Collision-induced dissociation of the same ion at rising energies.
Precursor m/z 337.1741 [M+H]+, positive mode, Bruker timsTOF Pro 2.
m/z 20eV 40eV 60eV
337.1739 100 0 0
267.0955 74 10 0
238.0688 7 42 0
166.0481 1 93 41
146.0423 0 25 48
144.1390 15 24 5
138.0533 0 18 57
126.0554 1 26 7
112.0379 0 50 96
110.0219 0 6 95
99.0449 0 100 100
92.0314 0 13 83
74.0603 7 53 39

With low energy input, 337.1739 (C15H24F3N2O3+) is the prominent product ion; with high energy input, 99.0449 (C5H7O2+) is.
FRAGMENTS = 267.0955 C10H14F3N2O3+, 238.0688 C9H11F3NO3+, 166.0481 C6H7F3NO+, 144.1390 C8H18NO+, 138.0533 C5H7F3N+, 126.0554 C6H8NO2+, 112.0379 C3H5F3N+, 110.0219 C3H3F3N+
FORMULA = C15H23F3N2O3
SMILES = CC(C)(C)C1CN(C(=O)C2CC(=O)N(CC(F)(F)F)C2)CCO1
